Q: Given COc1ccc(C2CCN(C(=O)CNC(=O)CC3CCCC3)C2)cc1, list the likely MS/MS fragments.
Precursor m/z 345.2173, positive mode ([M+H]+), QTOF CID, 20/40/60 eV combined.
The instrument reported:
83.0859 12 C6H11+
91.0547 2 C7H7+
111.0813 6 C7H11O+
121.0652 4 C8H9O+
140.1081 3 C8H14NO+
146.0729 3 C10H10O+
161.0968 14 C11H13O+
168.1034 5 C9H14NO2+
178.1235 100 C11H16NO+
190.1232 4 C12H16NO+
235.1449 53 C13H19N2O2+
327.2069 3 C20H27N2O2+
345.2190 7 C20H29N2O3+
